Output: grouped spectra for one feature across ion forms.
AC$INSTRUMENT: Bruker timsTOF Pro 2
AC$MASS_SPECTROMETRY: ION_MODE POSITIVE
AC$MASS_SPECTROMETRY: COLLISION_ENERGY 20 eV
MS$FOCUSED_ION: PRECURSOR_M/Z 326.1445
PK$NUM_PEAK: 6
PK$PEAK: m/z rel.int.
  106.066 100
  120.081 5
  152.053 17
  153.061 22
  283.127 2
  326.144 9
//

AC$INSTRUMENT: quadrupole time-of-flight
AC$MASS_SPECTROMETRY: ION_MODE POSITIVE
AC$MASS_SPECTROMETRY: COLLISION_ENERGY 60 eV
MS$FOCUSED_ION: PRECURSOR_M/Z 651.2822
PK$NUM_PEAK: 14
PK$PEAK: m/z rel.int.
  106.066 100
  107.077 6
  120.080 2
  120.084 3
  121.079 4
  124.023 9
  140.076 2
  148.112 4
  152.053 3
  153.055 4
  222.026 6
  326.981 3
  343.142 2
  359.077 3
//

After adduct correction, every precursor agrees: 325.1372 from 326.1445 as [M+H]+; 325.1375 from 651.2822 as [2M+H]+.
1. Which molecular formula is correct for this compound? C17H19N5S
2. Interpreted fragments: from the [2M+H]+ precursor, 152.053 C8H10NS+; 106.066 C7H8N+
3. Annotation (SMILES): Cc1ccc(-n2nnnc2SCCCc2ccncc2)cc1C
